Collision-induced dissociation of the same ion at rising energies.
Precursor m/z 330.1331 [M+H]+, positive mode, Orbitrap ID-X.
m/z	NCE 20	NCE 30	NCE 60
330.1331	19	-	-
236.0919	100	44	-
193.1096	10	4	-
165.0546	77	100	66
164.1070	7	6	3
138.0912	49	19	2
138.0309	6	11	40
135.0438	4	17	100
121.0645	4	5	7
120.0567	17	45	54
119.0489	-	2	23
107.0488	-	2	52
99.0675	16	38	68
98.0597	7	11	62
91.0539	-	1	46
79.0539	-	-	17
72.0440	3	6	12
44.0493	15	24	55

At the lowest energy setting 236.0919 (C12H14NO4+) is the base peak; at the highest, 135.0438 (C8H7O2+) is.
- Formula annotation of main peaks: 236.0919 C12H14NO4+, 165.0546 C9H9O3+, 138.0912 C8H12NO+, 138.0309 C7H6O3+, 135.0438 C8H7O2+, 120.0567 C8H8O+, 119.0489 C8H7O+, 107.0488 C7H7O+
- Molecular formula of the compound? C18H19NO5
- Please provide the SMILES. CC(Oc1ccc2c(c1)OCO2)C(=O)NCCOc1ccccc1
